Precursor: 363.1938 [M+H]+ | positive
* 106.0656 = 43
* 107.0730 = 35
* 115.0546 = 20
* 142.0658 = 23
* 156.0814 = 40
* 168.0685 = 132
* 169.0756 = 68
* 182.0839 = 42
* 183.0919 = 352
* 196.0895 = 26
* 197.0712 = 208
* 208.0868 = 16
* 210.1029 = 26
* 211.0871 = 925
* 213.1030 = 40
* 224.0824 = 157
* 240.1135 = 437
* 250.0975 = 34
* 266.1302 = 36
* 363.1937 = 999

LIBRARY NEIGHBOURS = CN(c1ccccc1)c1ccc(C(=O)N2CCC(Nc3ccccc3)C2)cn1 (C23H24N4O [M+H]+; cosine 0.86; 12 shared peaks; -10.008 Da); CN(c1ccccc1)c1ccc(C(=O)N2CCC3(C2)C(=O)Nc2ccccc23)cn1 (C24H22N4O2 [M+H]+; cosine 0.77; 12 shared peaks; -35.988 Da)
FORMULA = C20H22N6O
FRAGMENTS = 240.1135 C14H14N3O+, 211.0871 C13H11N2O+, 183.0919 C12H11N2+
SMILES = c1(C)nc(C)nn1C1CN(C(=O)c2ccc(N(C)c3ccccc3)nc2)C1
INSTRUMENT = Bruker timsTOF Pro 2
COLLISION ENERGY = 20/40/60 eV combined
CCS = 199.4
